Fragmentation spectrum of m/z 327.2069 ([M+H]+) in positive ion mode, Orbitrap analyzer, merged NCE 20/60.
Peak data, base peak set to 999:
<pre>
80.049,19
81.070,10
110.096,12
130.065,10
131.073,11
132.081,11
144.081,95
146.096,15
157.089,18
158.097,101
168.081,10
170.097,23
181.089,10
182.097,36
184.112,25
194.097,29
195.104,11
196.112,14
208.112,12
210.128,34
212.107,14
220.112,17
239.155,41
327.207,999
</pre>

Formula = C20H26N2O2
Smiles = CCC1C2CC3C4N(C)c5ccccc5C45CC(C2C5O)N3C1O
Name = Aritmina
Main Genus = Rauvolfia
